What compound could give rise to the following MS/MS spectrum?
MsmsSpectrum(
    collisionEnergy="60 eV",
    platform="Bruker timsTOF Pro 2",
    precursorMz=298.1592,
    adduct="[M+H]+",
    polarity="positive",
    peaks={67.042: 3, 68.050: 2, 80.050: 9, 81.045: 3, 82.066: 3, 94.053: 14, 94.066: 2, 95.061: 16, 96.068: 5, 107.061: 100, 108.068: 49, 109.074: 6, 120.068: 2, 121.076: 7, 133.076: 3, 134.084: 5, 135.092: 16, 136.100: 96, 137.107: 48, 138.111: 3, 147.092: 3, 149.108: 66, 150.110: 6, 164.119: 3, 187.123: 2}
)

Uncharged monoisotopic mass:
297.1511
Formula, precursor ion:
C14H24N3O2S+
Major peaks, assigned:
149.108 C9H13N2+; 136.100 C8H12N2+; 107.061 C6H7N2+
Annotate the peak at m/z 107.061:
C6H7N2+
To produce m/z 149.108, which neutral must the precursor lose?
C5H11NO2S
Top-ranked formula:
C14H23N3O2S
How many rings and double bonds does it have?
5
Q: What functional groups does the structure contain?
sulfonamide; imidazole
Report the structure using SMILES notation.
CC1CC1(C)S(=O)(=O)NCCc1cn2c(n1)CCCC2
